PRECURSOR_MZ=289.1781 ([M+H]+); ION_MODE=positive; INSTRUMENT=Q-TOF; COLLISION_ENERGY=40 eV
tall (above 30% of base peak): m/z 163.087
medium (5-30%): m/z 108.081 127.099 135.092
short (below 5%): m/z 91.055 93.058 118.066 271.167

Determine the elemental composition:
C14H20N6O
Identify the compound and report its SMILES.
CC(C)c1nnc(NC(=O)c2n[nH]c3c2CCCCC3)[nH]1
